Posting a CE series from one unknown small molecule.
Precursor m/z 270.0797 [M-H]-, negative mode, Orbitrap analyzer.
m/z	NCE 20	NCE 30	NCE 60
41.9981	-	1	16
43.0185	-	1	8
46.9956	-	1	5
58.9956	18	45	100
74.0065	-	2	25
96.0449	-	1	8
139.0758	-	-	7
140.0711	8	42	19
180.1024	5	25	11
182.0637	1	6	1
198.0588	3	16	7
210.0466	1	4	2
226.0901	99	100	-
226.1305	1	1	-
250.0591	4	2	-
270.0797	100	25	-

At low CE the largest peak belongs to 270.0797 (C12H16NO4S-); by high CE, 58.9956 (C2H3S-) is largest.
fragments: 226.0901 C11H16NO2S-, 198.0588 C9H12NO2S-, 180.1024 C10H14NO2-, 140.0711 C7H10NO2-, 74.0065 C2H4NS-, 58.9956 C2H3S-, 41.9981 CNO-
formula: C12H17NO4S
smiles: C1CC2OC1CC2C(=O)NC1CSC(C(=O)O)C1
